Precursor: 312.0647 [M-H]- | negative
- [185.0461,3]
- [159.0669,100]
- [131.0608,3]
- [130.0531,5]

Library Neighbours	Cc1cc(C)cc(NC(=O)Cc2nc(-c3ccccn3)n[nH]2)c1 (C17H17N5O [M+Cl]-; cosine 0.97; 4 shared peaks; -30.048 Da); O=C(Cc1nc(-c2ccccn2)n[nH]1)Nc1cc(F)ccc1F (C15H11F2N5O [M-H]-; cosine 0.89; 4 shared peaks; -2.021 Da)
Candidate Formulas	C13H16NO6P (+1.4 ppm), C15H20ClNS2 (-1.9 ppm), C15H12ClN5O (-3.4 ppm), C10H9F2N7O3 (-4.8 ppm); 30 CHNOPSFCl formulas within 5 ppm
Formula	C15H12ClN5O
Smiles	O=C(Cc1nc(-c2ccccn2)n[nH]1)Nc1ccc(Cl)cc1
Instrument	Orbitrap ID-X
Collision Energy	45% (normalized)
